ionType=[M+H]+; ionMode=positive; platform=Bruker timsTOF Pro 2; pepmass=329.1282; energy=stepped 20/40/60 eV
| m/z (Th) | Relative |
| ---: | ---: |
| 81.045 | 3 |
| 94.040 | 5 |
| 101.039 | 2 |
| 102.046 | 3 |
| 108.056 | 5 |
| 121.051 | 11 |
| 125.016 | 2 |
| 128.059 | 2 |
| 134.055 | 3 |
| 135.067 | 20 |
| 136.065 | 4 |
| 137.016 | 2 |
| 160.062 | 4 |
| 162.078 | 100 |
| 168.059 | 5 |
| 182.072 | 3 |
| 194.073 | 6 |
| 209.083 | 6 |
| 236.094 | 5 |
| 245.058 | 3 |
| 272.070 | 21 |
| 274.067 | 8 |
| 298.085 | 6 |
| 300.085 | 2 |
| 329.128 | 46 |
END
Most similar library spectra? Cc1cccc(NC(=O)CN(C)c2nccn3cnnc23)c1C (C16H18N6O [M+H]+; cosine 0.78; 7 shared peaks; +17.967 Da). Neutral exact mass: 328.1203. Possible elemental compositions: C16H17ClN6 (+1.8 ppm), C16H19F3N2S (-3.6 ppm), C9H19F2N6O3P (-4.6 ppm), C15H21ClN2O4 (+5.9 ppm), C20H21ClO2 (-6.4 ppm); 59 CHNOPSFCl formulas within 10 ppm. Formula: C16H17ClN6. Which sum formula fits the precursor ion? C16H18ClN6+. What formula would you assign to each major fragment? 298.085 C15H13ClN5+, 272.070 C13H11ClN5+, 194.073 C11H13ClN+, 162.078 C7H8N5+, 121.051 C5H5N4+. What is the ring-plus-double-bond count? 11. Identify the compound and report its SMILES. c1(N2CCN(C)C(c3ccccc3Cl)C2)nccn2cnnc12.
